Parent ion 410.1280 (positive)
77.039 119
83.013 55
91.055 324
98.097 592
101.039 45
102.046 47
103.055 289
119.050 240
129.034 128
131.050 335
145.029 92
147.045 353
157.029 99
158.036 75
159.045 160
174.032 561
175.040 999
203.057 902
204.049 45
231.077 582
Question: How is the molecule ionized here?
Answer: [M+H]+
Question: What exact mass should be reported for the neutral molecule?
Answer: 409.1195
Question: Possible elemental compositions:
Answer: C19H23NO7S (+2.9 ppm), C12H23F4N5O2S2 (-5.4 ppm), C16H25Cl2N3O5 (+8.8 ppm); 178 CHNOPSFCl formulas within 10 ppm
Question: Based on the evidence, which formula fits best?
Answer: C19H23NO7S
Question: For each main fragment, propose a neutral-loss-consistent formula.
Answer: 175.040 C10H7O3+; 159.045 C10H7O2+; 147.045 C9H7O2+; 131.050 C9H7O+; 129.034 C9H5O+; 103.055 C8H7+; 98.097 C6H12N+; 91.055 C7H7+
Question: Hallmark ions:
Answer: 77.039 = phenyl
Question: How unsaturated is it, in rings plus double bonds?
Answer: 9
Question: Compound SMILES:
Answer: CCOC(=O)c1oc2ccc(S(=O)(=O)N3CCCCCC3C(=O)O)cc2c1C
Question: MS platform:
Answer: Bruker timsTOF Pro 2
Question: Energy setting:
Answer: 60 eV
Question: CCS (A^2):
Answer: 197.3
